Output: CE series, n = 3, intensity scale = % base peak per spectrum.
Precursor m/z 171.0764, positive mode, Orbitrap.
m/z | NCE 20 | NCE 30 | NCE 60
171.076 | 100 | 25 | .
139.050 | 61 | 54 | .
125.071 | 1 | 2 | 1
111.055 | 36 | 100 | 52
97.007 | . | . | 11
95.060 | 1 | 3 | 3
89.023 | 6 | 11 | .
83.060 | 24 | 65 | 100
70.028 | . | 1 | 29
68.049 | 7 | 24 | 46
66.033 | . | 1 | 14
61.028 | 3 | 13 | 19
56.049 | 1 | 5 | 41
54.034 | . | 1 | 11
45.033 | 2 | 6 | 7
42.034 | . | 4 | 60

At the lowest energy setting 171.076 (C7H11N2O3+) is the base peak; at the highest, 83.060 (C4H7N2+) is.
Adduct:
[M+H]+
Note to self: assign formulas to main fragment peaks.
139.050 C6H7N2O2+; 111.055 C5H7N2O+; 89.023 C3H5O3+; 83.060 C4H7N2+; 66.033 C4H4N+; 61.028 C2H5O2+
Identify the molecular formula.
C7H10N2O3
2D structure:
COC(C(=O)O)c1cnn(C)c1
